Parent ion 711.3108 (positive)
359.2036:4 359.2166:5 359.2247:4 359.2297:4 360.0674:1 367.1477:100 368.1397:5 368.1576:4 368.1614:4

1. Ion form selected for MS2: [2M+Na]+
2. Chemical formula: C16H20N6O3
3. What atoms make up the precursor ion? C32H40N12NaO6+
4. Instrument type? Bruker timsTOF Pro 2
5. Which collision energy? 20 eV
6. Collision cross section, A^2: 268.4
